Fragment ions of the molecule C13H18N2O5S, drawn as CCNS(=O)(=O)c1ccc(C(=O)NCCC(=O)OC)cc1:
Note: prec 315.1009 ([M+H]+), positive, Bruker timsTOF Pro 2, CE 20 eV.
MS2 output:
strong (>30%): 212.038 [C9H10NO3S+] 283.075 [C12H15N2O4S+]
medium (5-30%): 241.065 [C10H13N2O3S+]
weak (<5%): 148.076 [C9H10NO+]
